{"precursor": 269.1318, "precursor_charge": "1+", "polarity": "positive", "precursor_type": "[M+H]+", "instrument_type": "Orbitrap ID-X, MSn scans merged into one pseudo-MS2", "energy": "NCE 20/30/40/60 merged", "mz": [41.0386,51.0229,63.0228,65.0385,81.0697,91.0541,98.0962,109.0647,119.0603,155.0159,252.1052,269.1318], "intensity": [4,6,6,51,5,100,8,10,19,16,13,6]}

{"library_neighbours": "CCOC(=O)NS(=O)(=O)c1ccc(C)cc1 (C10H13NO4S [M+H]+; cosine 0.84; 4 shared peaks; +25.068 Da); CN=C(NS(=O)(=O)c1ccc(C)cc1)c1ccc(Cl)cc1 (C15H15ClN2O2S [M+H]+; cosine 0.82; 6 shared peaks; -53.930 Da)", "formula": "C13H20N2O2S", "fragments": "155.0159 C7H7O2S+, 91.0541 C7H7+, 65.0385 C5H5+", "rdbe": "5", "smiles": "Cc1ccc(S(=O)(=O)NC2CCCCC2N)cc1"}
